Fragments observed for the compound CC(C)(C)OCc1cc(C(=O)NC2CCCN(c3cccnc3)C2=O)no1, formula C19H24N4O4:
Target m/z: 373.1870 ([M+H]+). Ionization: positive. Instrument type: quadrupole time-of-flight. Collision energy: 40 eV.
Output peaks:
m/z	интенсивность	отнесение
107.0610	5.3	C6H7N2+
147.0923	100.0	C9H11N2+
175.0877	5.7	C10H11N2O+
176.0948	3.0	C10H12N2O+
190.0983	2.4	C10H12N3O+
218.0934	18.7	C11H12N3O2+
317.1255	9.2	C15H17N4O4+
